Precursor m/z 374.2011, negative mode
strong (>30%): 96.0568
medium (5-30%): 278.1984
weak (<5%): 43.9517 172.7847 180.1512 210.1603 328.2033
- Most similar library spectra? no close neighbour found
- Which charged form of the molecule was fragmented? [M+HCOO]-
- Candidate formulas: C15H25F2N5O (+0.5 ppm), C13H27N7OS (+9.5 ppm), C12H29F2N5OS (-9.7 ppm); 15 CHNOPSFCl formulas within 10 ppm
- Give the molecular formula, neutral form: C15H25F2N5O
- Assign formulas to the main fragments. 278.1984 C14H24N5O-, 96.0568 C4H6N3-
- Unsaturation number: 5
- Which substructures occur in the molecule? tertiary amine, urea, piperidine, imidazole
- Deduced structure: CN1CCCC(C)(C)C1CNC(=O)NCc1nccn1C(F)F
- Which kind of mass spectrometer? Bruker timsTOF Pro 2
- CE: 40 eV
- CCS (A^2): 189.1
